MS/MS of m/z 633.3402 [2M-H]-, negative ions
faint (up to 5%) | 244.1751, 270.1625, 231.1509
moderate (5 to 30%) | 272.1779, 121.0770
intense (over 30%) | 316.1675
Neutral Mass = 317.1739
Formula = C17H23N3O3
Precursor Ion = C34H45N6O6-
Groups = carboxylic acid, amide, pyrrolidine
Smiles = CCc1nnc(C)cc1C(=O)N1C(C(=O)O)CC2CCCCC21
Name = 1-(3-ethyl-6-methylpyridazine-4-carbonyl)-octahydro-1H-indole-2-carboxylic acid
Instrument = Bruker timsTOF Pro 2
Collision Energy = 20/40/60 eV combined
Ccs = 247.8
